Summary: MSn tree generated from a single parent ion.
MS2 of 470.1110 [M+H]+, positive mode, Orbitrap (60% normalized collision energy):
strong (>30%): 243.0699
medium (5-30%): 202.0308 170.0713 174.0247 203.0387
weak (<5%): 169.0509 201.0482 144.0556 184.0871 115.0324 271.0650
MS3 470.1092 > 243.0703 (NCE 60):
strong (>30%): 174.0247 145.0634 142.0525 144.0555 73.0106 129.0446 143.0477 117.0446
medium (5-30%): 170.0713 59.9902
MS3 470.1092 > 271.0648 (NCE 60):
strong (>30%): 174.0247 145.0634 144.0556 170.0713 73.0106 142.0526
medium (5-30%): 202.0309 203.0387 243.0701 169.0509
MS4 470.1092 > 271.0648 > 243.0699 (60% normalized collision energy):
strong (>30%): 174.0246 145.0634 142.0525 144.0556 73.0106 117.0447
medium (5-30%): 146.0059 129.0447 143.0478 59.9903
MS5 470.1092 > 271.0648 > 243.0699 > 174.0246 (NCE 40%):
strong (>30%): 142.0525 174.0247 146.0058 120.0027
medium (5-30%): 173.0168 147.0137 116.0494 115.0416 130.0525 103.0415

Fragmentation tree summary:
C25H20N5OS2+ -(C13H9NOS)-> C12H11N4S+
C25H20N5OS2+ -(C12H9NS)-> C13H11N4OS+ -(CO)-> C12H11N4S+
{"formula": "C25H19N5OS2", "name": "inauhzin", "smiles": "CCC(Sc1nnc2c(n1)[nH]c1ccccc12)C(=O)N1c2ccccc2Sc2ccccc21"}
